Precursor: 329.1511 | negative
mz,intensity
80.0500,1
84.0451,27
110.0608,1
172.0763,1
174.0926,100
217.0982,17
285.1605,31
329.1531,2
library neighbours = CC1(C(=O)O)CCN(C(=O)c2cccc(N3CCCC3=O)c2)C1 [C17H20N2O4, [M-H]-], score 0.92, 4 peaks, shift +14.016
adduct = [M-H]-
formula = C18H22N2O4
fragments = 285.1605 C17H21N2O2-; 217.0982 C12H13N2O2-; 174.0926 C11H12NO-; 84.0451 C4H6NO-
smiles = CC1(C(=O)O)CCN(C(=O)c2ccc(CN3CCCC3=O)cc2)C1
instrument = Bruker timsTOF Pro 2
collision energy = 40 eV
ccs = 192.4
